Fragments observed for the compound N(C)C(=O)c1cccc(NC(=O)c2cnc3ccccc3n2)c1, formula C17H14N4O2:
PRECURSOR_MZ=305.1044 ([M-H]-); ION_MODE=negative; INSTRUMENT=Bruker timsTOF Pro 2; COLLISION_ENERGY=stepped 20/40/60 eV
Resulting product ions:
MEDIUM: 102.0352 [C7H4N-], 118.0287 [C7H4NO-] | TALL: 175.0511 [C9H7N2O2-], 305.1038 [C17H13N4O2-]
